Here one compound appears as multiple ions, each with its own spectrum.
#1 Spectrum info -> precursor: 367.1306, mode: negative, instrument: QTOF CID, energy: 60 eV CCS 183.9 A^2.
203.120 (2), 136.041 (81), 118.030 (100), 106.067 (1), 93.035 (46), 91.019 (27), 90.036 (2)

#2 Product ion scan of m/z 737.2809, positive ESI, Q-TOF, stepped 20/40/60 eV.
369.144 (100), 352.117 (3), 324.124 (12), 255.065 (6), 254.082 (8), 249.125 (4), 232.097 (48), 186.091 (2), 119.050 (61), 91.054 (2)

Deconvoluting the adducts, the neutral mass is 368.1379 from 367.1306 as [M-H]-, 368.1368 from 737.2809 as [2M+H]+.
formula: C20H20N2O5
fragments: from the [2M+H]+ precursor, 369.144 C20H21N2O5+, 324.124 C19H18NO4+, 254.082 C15H12NO3+, 232.097 C13H14NO3+, 119.050 C8H7O+
smiles: NC(=O)c1ccccc1OCc1cccc(C(=O)N2CCCC2C(=O)O)c1
